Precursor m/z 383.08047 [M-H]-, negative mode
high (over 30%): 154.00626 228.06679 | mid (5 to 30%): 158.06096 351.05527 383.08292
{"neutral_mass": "384.0877", "candidate_formulas": "C20H17ClN2O4 (+0.2 ppm), C11H23Cl2FN2O7 (+2.9 ppm), C15H26Cl2N2OS2 (+3.6 ppm), C14H17F4N2O4P (+4.0 ppm), C21H12N4O4 (+4.9 ppm); 87 CHNOPSFCl formulas within 5 ppm", "formula": "C20H17ClN2O4", "precursor_ion": "C20H16ClN2O4-", "groups": "ester, amide, methoxy, benzene ring, pyridine, aryl chloride", "smiles": "COC(=O)C(Cc1cc(=O)[nH]c2ccccc12)NC(=O)c1ccc(Cl)cc1", "name": "Rebamipide methyl ester", "instrument": "Orbitrap ID-X", "collision_energy": "NCE 20%"}
